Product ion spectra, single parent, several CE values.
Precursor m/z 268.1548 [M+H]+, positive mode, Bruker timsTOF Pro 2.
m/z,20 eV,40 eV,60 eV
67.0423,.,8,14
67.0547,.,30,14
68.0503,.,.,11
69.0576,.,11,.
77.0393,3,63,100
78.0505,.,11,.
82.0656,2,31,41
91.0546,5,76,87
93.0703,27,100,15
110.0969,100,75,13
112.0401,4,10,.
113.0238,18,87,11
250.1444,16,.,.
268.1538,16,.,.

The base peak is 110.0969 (C7H12N+) when the collision energy is low and 77.0393 (C6H5+) when it is high.
Fragments: 250.1444 C14H20NO3+, 113.0238 C5H5O3+, 110.0969 C7H12N+, 93.0703 C7H9+, 91.0546 C7H7+, 82.0656 C5H8N+, 77.0393 C6H5+, 69.0576 C4H7N+
Formula: C14H21NO4
Smiles: CCOC1CC(NC(=O)C2CC2C(=O)O)C12CCC2
